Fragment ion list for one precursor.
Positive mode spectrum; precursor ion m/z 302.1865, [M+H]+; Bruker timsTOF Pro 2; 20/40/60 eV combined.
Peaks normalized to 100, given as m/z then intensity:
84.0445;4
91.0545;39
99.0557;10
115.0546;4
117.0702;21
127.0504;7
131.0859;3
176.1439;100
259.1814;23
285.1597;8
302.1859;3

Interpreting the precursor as [M+H]+ gives M = 302.1865 - 1.0073, i.e. 301.1792 Da.
15 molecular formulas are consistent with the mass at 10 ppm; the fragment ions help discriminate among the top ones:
C17H23N3O2 +0.7 ppm, 100%
C14H24FN3O3 -3.1 ppm, 73%
C10H20FN9O +5.8 ppm, 84%
C15H22F3N3 +8.8 ppm, 74%
C13H19N9 +9.6 ppm, 76%
With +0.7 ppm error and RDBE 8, C17H23N3O2 fits the fragments better than the alternatives.
Product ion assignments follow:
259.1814 C16H23N2O+, loss of isocyanic acid (CHNO)
176.1439 C12H18N+, loss of C5H6N2O2
117.0702 C9H9+, loss of C8H15N3O2
99.0557 C4H7N2O+, loss of C13H17NO
91.0545 C7H7+, loss of C10H17N3O2; benzyl/tropylium
Taken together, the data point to {1-[2-(2-phenylethyl)pyrrolidine-1-carbonyl]cyclopropyl}urea (C17H23N3O2; NC(=O)NC1(C(=O)N2CCCC2CCc2ccccc2)CC1).
